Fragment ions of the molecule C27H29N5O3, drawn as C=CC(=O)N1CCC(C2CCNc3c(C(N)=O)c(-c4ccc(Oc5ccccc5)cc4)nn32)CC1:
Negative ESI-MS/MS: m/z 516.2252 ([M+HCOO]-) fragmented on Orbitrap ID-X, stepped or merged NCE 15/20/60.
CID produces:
41.998 14 CNO-
185.059 7 C10H7N3O-
262.097 54 C16H12N3O-
287.092 11
305.103 57 C17H13N4O2-
470.219 100 C27H28N5O3-
